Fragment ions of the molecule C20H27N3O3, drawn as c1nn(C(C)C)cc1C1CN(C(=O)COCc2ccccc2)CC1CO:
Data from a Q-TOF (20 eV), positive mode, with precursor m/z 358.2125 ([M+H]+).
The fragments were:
<peak_mz>91.055 358.214 266.150 316.166 340.203 158.081 265.172 208.145</peak_mz>
<height>1000 974 110 104 49 40 30 25</height>
<assignment>"C7H7+" "C20H28N3O3+" "C13H20N3O3+" "C17H22N3O3+" "C20H26N3O2+" "C7H12NO3+" "" "C11H18N3O+"</assignment>
CCS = 192.2
